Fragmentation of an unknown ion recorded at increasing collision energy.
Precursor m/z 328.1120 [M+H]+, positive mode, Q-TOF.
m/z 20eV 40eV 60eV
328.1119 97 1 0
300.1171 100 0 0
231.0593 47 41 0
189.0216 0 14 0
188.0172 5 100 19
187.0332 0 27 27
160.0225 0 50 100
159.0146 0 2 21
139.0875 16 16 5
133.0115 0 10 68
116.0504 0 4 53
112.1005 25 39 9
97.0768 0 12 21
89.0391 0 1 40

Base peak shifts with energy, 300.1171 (C16H18N3OS+) first, then 160.0225 (C9H6NS+) at the top of the ramp.
fragments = 300.1171 C16H18N3OS+; 231.0593 C12H11N2OS+; 188.0172 C10H6NOS+; 187.0332 C10H7N2S+; 160.0225 C9H6NS+; 159.0146 C9H5NS+; 139.0875 C7H11N2O+; 112.1005 C6H12N2+
formula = C17H17N3O2S
smiles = O=C(c1nc(-c2ccccc2)cs1)N1CCN(C2CC2)C(=O)C1
